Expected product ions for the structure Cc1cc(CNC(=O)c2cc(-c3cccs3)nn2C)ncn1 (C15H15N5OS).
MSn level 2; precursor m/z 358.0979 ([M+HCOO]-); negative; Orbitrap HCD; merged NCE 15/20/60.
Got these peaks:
> 44.9977 7%
> 54.0343 17%
> 107.9907 18%
> 148.0512 23%
> 163.0330 3%
> 312.0924 100%
